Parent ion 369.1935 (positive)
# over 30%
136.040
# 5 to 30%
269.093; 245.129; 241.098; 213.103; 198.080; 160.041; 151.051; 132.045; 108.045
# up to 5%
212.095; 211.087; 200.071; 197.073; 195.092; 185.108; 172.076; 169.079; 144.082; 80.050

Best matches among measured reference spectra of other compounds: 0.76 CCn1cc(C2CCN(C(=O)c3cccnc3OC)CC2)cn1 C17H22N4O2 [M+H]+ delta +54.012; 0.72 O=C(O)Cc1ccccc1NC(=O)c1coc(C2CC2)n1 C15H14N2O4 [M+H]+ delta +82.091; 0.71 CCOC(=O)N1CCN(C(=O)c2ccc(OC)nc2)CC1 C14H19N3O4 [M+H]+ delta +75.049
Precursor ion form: [M+H]+
Mass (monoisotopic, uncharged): 368.1848
Provide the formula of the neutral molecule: C20H24N4O3
Which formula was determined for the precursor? C20H25N4O3+
RDB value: 11
Canonical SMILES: Cc1ccc(NC(=O)c2cc(C(N)=O)cn2C)cc1C(=O)N1CCCCC1
Compound: 1-methyl-N2-[4-methyl-3-(piperidine-1-carbonyl)phenyl]-1H-pyrrole-2,4-dicarboxamide
Instrument: Bruker timsTOF Pro 2
Which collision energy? 60 eV
Collision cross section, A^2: 185.7
